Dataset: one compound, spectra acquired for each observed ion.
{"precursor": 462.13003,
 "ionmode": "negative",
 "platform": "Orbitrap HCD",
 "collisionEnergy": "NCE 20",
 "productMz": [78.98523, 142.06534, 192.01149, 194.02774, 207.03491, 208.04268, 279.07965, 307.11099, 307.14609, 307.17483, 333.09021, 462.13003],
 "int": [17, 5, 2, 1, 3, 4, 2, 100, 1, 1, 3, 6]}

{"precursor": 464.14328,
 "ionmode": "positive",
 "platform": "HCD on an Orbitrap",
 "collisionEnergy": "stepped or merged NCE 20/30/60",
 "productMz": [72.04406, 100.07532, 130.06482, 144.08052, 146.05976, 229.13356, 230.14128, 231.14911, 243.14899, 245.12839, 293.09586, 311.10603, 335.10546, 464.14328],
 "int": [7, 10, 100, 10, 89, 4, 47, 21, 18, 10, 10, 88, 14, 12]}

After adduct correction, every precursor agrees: 463.1373 from 462.13003 as [M-H]-; 463.1360 from 464.14328 as [M+H]+.
Neutral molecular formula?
C22H23F2N3O4S
Assigned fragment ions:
from the [M-H]- precursor, 333.09021 C16H17N2O4S-; 78.98523 CH3O2S-
Best-matching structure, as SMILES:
CCN(CC)C(=O)Cn1cc(S(=O)(=O)CC(=O)Nc2ccc(F)cc2F)c2ccccc21
